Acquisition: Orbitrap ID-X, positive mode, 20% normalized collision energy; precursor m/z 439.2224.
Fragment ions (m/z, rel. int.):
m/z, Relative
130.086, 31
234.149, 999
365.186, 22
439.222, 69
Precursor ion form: [M+H]+. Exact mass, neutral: 438.2155. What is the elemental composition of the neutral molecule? C25H30N2O5. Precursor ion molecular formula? C25H31N2O5+. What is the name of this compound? quinapril. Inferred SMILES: CCOC(=O)C(CCc1ccccc1)NC(C)C(=O)N1Cc2ccccc2CC1C(=O)O.
